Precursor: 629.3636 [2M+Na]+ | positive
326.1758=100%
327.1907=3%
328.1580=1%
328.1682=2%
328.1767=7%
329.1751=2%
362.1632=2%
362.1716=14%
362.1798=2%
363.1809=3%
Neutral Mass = 303.1868
Formula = C15H29NO3S
Instrument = Bruker timsTOF Pro 2
Collision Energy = 20 eV
Ccs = 263.7
